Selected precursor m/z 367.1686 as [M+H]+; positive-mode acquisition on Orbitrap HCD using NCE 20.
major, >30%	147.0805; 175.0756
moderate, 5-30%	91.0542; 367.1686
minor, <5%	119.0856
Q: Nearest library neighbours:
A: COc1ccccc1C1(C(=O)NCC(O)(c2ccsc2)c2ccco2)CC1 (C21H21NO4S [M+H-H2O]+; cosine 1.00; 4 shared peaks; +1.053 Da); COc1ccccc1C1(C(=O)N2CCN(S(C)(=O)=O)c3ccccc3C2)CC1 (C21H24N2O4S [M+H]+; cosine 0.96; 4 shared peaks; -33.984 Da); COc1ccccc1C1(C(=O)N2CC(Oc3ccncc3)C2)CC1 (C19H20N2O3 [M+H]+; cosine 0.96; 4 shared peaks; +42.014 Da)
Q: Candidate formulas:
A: C18H26N2O4S (0.0 ppm), C12H27N6O3PS (+2.8 ppm), C11H23FN8O3S (+4.2 ppm), C15H24F6O3 (-4.5 ppm); 40 CHNOPSFCl formulas within 5 ppm
Q: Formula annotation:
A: C18H26N2O4S
Q: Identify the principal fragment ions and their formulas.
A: 175.0756 C11H11O2+, 147.0805 C10H11O+, 91.0542 C7H7+
Q: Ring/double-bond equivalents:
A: 7
Q: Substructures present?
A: amide, methoxy, sulfonamide, benzene ring, piperidine
Q: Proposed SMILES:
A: CCS(=O)(=O)N1CCC(NC(=O)C2(c3ccccc3OC)CC2)CC1
